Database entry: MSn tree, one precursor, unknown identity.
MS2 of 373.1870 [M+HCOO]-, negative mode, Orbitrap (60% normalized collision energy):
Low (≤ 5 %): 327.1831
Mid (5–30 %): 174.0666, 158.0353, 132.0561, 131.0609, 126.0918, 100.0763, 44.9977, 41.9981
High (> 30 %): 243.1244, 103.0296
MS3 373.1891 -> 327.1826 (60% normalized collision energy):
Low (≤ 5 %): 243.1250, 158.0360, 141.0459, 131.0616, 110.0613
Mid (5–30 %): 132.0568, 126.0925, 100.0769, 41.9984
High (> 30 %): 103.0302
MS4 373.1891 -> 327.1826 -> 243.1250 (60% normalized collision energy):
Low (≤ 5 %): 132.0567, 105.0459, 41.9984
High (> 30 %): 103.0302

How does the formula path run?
C19H25N4O4- -(CH2O2)-> C18H23N4O2- -(C5H8O)-> C13H15N4O-
{"formula": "C18H24N4O2", "smiles": "N1(C(=O)C(C)CC)CCCC(C(=O)NCc2ccnc(C#N)c2)C1"}
